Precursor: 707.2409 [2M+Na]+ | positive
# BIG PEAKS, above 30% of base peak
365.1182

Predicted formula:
C16H18N6OS
Instrument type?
Bruker timsTOF Pro 2
Energy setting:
stepped 20/40/60 eV
Collision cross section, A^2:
254.6
